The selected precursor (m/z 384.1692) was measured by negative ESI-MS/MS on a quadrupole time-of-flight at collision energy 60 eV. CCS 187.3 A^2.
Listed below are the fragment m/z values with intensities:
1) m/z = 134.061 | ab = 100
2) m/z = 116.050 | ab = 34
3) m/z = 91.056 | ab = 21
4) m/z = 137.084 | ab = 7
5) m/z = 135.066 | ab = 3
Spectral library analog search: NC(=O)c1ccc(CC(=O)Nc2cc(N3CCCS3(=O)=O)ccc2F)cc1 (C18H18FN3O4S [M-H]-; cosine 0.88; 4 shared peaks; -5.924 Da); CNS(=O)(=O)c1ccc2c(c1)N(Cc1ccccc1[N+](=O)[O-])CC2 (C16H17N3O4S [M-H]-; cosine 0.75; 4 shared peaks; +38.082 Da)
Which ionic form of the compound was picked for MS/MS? [M+HCOO]-
Monoisotopic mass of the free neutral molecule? 339.1695
Candidate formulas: C12H27Cl2N7 (+1.5 ppm), C18H21N5O2 (+4.3 ppm), C13H22ClN9 (+6.9 ppm), C23H21N3 (-7.5 ppm); 31 CHNOPSFCl formulas within 10 ppm
Molecular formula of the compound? C18H21N5O2
From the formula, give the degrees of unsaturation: 11
2D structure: NC(=O)c1ccc(CC(=O)NCc2nnc(C3CC3)n2C2CC2)cc1
Putative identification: 4-({[(4,5-dicyclopropyl-4H-1,2,4-triazol-3-yl)methyl]carbamoyl}methyl)benzamide
